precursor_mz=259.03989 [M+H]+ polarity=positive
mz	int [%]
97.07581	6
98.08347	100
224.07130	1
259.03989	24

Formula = C11H12Cl2N2O
Fragments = 98.08347 C5H10N2+; 97.07581 C5H9N2+
Class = Benzene and substituted derivatives / Halobenzenes
Smiles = CC(Oc1c(Cl)cccc1Cl)C1=NCCN1
Name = Lofexidine
Instrument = Orbitrap ID-X
Collision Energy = 20% (normalized)
